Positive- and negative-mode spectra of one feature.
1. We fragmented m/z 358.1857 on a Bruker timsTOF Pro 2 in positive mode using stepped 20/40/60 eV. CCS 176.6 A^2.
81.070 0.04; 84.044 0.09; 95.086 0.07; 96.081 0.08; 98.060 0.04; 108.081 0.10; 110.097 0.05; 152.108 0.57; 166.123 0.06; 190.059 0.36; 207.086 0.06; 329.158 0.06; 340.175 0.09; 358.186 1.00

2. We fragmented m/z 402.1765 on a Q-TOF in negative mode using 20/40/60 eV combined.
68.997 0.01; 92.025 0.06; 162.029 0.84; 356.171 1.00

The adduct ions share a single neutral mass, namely 357.1784 from 358.1857 as [M+H]+; 357.1783 from 402.1765 as [M+HCOO]-.
1. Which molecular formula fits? C16H22F3N5O
2. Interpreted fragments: from the [M+H]+ precursor, 340.175 C16H21F3N5+; 190.059 C7H7F3N3+; 152.108 C9H14NO+; 108.081 C7H10N+; 84.044 C4H6NO+
3. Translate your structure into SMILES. O=C(NCCNc1nccc(C(F)(F)F)n1)C1CC1C1CCNCC1
4. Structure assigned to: (1R,2S)-2-(piperidin-4-yl)-N-(2-{[4-(trifluoromethyl)pyrimidin-2-yl]amino}ethyl)cyclopropane-1-carboxamide
